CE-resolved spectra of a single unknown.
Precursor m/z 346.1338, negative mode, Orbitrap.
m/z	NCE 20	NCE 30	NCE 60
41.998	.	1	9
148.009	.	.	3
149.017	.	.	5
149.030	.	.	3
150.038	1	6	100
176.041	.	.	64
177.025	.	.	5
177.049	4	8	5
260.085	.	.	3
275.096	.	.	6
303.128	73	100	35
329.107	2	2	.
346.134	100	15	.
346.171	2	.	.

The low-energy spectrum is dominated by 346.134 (C16H20N5O2S-), the high-energy spectrum by 150.038 (C8H8NS-).
ADDUCT	[M-H]-
FRAGMENTS	303.128 C15H19N4OS-; 176.041 C9H8N2S-; 150.038 C8H8NS-
FORMULA	C16H21N5O2S
SMILES	C1(NC(N)=O)CCN(CC(=O)Nc2sc3c(c2C#N)CCCC3)C1
